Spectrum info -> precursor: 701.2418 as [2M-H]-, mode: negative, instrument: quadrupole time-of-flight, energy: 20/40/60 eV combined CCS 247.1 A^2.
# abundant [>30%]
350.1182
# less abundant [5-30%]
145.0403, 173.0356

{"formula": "C16H21N3O4S", "groups": "amide, sulfone, benzene ring, piperidine, imidazole", "smiles": "CS(=O)(=O)CC1CCN(C(=O)Cn2c(=O)[nH]c3ccccc32)CC1"}
